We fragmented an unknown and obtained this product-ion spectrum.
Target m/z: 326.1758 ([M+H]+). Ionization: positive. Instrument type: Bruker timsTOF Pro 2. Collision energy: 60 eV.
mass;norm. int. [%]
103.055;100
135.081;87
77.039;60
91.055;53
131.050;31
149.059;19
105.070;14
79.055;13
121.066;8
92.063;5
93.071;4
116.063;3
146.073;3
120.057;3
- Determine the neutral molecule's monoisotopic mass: 325.1678
- Which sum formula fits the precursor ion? C20H24NO3+
- m/z 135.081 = C9H11O+
- Telltale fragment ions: 121.066 = methoxybenzyl, 91.055 = benzyl/tropylium, 77.039 = phenyl
- Which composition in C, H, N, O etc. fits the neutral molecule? C20H23NO3
- Assigned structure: COc1ccc2c(c1)N(C(=O)c1ccc(C)c(CO)c1)CCCC2
- Name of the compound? [5-(8-methoxy-2,3,4,5-tetrahydro-1H-1-benzazepine-1-carbonyl)-2-methylphenyl]methanol
